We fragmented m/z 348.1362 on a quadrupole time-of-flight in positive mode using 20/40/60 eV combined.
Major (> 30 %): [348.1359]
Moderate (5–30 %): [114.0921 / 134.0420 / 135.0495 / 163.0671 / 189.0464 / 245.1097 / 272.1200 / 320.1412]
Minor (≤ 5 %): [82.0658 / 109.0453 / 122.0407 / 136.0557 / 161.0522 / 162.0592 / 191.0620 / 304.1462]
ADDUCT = [M+H]+
FORMULA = C17H18FN3O4
SMILES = COCC1(C(=O)O)CCCN1C(=O)c1cncn1-c1ccc(F)cc1
